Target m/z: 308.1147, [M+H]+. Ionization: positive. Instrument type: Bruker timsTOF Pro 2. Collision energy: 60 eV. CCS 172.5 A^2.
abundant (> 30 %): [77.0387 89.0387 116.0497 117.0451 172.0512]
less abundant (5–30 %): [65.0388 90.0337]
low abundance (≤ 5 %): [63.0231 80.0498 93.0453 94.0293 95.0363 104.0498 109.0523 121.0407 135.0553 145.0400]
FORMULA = C16H13N5O2
RDBE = 13
GROUPS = amide, benzene ring, pyridine
SMILES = O=C(c1cnn(-c2ccccc2)n1)N1CCOc2ncccc21
